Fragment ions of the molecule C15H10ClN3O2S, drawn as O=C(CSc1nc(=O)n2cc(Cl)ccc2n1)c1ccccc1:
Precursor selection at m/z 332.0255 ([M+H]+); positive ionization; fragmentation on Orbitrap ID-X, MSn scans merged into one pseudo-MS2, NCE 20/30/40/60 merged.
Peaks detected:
50.0151 2
51.0229 76
53.0385 5
77.0385 70
91.0538 5
95.0490 41
105.0333 100
105.0444 14
113.0026 2
130.0051 2
158.9777 6
185.9886 7
186.9726 3
211.9680 14
332.0255 10
